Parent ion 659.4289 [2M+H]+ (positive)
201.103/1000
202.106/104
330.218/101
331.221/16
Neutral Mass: 329.2103
Formula: C19H27N3O2
Fragments: 330.218 C19H28N3O2+; 201.103 C12H13N2O+
Name: 4-({[(5,5-dimethyloxolan-2-yl)methyl]amino}methyl)-1,5-dimethyl-2-phenyl-2,3-dihydro-1H-pyrazol-3-one
Smiles: c1ccccc1-n1c(=O)c(CNCC2CCC(C)(C)O2)c(C)n1C
Instrument: Bruker timsTOF Pro 2
Collision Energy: 40 eV
Ccs: 251.8
